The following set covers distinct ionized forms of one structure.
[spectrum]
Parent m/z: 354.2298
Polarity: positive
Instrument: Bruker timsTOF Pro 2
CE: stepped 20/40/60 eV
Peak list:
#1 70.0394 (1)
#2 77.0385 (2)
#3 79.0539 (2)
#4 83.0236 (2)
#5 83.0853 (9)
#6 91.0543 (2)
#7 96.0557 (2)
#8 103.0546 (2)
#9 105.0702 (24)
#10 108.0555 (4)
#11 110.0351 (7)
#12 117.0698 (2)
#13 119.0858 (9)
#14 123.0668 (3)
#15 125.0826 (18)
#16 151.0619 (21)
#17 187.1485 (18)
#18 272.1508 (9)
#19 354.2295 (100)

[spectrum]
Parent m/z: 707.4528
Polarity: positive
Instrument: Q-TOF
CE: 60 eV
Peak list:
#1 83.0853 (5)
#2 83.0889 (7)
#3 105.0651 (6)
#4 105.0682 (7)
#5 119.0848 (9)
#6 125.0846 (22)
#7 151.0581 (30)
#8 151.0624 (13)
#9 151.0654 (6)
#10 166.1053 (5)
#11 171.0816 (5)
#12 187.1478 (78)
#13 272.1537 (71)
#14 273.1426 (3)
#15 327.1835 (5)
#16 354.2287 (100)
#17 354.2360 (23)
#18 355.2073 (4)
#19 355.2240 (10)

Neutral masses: 353.2225 from 354.2298 as [M+H]+, 353.2228 from 707.4528 as [2M+H]+.
FORMULA: C20H27N5O
FRAGMENTS: from the [M+H]+ precursor, 187.1485 C14H19+, 151.0619 C6H7N4O+, 125.0826 C5H9N4+, 119.0858 C9H11+, 105.0702 C8H9+
SMILES: C(Cc1ccc(C2CCCCC2)cc1)NC(=O)N1CCn2ncnc2C1
